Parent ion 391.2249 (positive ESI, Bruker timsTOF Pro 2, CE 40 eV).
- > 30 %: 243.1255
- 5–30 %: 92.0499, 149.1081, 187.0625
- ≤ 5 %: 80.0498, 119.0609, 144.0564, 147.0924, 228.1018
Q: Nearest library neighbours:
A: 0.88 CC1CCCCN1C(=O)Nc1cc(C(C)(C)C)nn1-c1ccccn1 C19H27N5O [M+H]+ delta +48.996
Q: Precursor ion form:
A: [M+H]+
Q: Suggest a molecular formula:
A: C22H26N6O
Q: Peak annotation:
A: 243.1255 C13H15N4O+, 187.0625 C9H7N4O+, 149.1081 C9H13N2+
Q: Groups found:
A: urea, pyridine, pyrazole
Q: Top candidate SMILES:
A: CC(C)(C)c1cc(NC(=O)N(Cc2ccncc2)C2CC2)n(-c2ccccn2)n1
Q: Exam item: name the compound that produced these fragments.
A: 3-[3-tert-butyl-1-(pyridin-2-yl)-1H-pyrazol-5-yl]-1-cyclopropyl-1-[(pyridin-4-yl)methyl]urea
